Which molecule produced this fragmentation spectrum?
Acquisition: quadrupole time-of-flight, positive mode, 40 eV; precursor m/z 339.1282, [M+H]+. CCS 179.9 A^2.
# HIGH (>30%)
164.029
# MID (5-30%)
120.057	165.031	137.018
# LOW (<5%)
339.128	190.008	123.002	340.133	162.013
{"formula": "C18H18N4OS", "smiles": "CCc1ccc(CC)c(NC(=O)c2cnc(-c3ncccn3)s2)c1"}
